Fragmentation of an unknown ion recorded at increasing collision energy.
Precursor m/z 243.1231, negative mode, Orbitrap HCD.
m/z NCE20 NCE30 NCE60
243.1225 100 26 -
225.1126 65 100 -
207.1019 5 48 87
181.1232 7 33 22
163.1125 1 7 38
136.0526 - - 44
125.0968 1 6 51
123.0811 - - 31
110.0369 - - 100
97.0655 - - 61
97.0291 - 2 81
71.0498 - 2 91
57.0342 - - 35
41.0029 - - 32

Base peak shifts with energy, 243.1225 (C12H19O5-) first, then 110.0369 (C6H6O2-) at the top of the ramp.
ADDUCT: [M-H]-
FRAGMENTS: 225.1126 C12H17O4-, 207.1019 C12H15O3-, 181.1232 C11H17O2-, 163.1125 C11H15O-, 125.0968 C8H13O-, 123.0811 C8H11O-, 110.0369 C6H6O2-, 97.0655 C6H9O-
FORMULA: C12H20O5
NAME: 4-Oxododecanedioic acid
SMILES: C(CCCCC(=O)O)CCC(=O)CCC(=O)O
REPORTED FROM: Fusarium fujikuroi
